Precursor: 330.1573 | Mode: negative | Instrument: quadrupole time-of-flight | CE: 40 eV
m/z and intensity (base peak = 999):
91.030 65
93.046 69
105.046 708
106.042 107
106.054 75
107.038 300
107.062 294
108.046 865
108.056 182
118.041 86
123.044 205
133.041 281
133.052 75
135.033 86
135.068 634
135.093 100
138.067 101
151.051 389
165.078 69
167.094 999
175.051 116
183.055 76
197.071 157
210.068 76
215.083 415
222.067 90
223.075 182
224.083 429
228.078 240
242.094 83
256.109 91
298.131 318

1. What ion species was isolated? [M-H]-
2. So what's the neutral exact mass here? 331.1644
3. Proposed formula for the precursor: C16H20N5O3-
4. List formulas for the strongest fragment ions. 215.083 C12H11N2O2-, 167.094 C7H11N4O-, 135.068 C6H7N4-, 108.046 C6H6NO-, 105.046 C6H5N2-
5. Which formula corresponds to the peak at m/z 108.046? C6H6NO-
6. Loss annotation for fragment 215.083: C4H9N3O
7. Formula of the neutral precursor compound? C16H21N5O3
8. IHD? 9
9. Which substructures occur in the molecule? amide; methoxy; pyridine; pyrrolidine
10. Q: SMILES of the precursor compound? CCOc1nc(C)ccc1C(=O)N1CC(OC)C(c2c[nH]nn2)C1
